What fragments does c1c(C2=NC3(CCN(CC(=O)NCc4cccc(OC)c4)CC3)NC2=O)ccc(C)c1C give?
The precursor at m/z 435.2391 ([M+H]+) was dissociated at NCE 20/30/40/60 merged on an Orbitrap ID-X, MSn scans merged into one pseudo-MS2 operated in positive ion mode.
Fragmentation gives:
medium (5-30%):
181.0885; 435.2384
tall (above 30% of base peak):
54.0338; 70.0650; 82.0650; 131.0853; 132.0806; 171.1041; 201.1385; 212.1069; 215.1178; 270.1600
